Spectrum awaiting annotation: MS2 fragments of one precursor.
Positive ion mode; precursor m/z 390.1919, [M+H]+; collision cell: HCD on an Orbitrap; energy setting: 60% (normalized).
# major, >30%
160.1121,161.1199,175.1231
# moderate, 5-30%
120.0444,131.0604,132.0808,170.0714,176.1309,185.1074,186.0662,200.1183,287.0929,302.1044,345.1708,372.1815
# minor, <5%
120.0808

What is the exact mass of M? 389.1852
From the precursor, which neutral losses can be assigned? H2O (water) to 372.1815
Best-fit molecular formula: C22H23N5O2
Structure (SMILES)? O=C(O)c1ccccc1Nc1ccnc(Nc2ccc(N3CCCCC3)cc2)n1
